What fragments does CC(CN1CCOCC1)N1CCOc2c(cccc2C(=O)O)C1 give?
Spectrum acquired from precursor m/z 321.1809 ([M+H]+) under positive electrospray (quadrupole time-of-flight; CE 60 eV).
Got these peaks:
# big peaks, >30%
128.108 [C7H14NO+]
# mid-size peaks, 5-30%
77.039 [C6H5+] 82.066 [C5H8N+] 84.082 [C5H10N+] 86.061 [C4H8NO+] 91.055 [C7H7+] 98.097 [C6H12N+] 105.034 [C7H5O+] 133.029 [C8H5O2+] 135.045 [C8H7O2+] 147.045 [C9H7O2+] 173.061 [C11H9O2+]
# small peaks, <5%
98.061 [C5H8NO+] 100.077 [C5H10NO+] 103.055 [C8H7+] 105.071 [C8H9+] 107.050 [C7H7O+] 115.055 [C9H7+] 144.057 [C10H8O+]
CCS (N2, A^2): 167.8
